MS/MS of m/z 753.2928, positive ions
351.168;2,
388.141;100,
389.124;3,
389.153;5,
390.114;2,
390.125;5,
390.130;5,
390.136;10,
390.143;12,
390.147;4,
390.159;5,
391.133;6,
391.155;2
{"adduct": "[2M+Na]+", "formula": "C18H24ClN3O3", "instrument": "Bruker timsTOF Pro 2", "collision_energy": "40 eV", "ccs": "266.9"}
